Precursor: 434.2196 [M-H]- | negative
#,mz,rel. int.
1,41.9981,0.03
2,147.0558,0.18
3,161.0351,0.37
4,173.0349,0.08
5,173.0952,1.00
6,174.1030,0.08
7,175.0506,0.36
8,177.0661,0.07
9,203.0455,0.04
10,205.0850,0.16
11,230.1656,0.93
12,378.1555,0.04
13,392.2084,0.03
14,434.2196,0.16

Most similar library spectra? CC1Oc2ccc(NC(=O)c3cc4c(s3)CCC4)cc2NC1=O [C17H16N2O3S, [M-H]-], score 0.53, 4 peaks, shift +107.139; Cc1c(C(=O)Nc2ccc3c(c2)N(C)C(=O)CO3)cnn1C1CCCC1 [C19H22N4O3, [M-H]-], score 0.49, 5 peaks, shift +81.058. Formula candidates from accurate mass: C22H31F2N5S (+0.1 ppm), C24H29N5O3 (-0.4 ppm), C21H33ClF3N3O (+1.0 ppm), C18H30N9O2P (+2.0 ppm); 44 CHNOPSFCl formulas within 5 ppm. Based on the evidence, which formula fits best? C24H29N5O3. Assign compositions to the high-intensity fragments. 230.1656 C14H20N3-; 175.0506 C9H7N2O2-; 173.0952 C10H11N3-; 161.0351 C8H5N2O2-; 147.0558 C8H7N2O-. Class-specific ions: 41.9981 = cyanate. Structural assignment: Cc1nn(C(C)(C)C)c2nc(C(C)C)cc(C(=O)Nc3ccc4c(c3)OCC(=O)N4C)c12. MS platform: Orbitrap ID-X. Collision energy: 45% (normalized).
